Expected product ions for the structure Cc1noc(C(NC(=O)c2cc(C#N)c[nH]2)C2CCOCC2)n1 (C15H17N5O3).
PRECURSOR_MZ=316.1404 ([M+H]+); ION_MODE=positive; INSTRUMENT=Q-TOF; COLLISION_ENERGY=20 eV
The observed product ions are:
Large (> 30 %) | 114.0922, 198.1247
Medium (5–30 %) | 97.0656, 119.0244, 232.1069, 316.1419
Small (≤ 5 %) | 151.0882
